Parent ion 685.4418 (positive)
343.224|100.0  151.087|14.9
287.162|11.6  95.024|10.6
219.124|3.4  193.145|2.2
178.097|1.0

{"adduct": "[2M+H]+", "formula": "C18H26N6O", "precursor_ion": "C36H53N12O2+", "smiles": "Cc1ccc(NC2CCN(C(=O)c3cnn(C(C)(C)C)c3)CC2)nn1", "instrument": "Bruker timsTOF Pro 2", "collision_energy": "stepped 20/40/60 eV", "ccs": "269.3"}
